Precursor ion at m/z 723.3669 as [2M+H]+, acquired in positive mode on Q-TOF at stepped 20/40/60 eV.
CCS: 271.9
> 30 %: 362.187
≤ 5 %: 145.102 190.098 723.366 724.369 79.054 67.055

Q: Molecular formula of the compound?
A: C22H23N3O2
Q: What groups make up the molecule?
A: amide, benzene ring
Q: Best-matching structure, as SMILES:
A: c1(C(=O)N(C)C)cccc(-c2noc(C3C4C5CC6C7C5CC4C7C63)n2)c1
Q: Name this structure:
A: N,N-dimethyl-3-(5-{pentacyclo[5.4.0.0^{2,6}.0^{3,10}.0^{5,9}]undecan-8-yl}-1,2,4-oxadiazol-3-yl)benzamide
